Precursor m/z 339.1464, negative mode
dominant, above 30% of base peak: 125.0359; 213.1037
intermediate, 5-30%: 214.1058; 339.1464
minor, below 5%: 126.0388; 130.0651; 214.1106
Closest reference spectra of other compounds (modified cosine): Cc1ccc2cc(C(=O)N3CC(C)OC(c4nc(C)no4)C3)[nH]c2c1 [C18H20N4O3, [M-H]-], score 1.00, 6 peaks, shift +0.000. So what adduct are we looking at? [M-H-H2O]-. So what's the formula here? C18H22N4O4. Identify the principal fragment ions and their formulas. 213.1037 C13H13N2O-; 125.0359 C5H5N2O2-. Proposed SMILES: Cc1ccn(CC(=O)N2CCOC(C)C2c2nc(C3CC3)no2)c(=O)c1. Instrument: Bruker timsTOF Pro 2. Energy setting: 20 eV. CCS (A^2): 190.5.
